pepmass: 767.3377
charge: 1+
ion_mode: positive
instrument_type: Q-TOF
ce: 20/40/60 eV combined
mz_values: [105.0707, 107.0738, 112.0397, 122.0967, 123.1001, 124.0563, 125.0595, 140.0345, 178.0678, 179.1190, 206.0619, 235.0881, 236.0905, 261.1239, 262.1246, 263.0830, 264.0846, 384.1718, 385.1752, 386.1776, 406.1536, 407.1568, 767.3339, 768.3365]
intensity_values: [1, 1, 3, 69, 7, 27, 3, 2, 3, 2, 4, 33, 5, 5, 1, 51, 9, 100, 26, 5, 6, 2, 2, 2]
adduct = [2M+H]+
formula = C21H22FN3O3
fragments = 384.1718 C21H23FN3O3+; 263.0830 C13H12FN2O3+; 261.1239 C14H17N2O3+; 235.0881 C12H12FN2O2+; 122.0967 C8H12N+
smiles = c1ccc(N2CC(C(=O)NCC(=O)Nc3cccc(C)c3C)CC2=O)c(F)c1
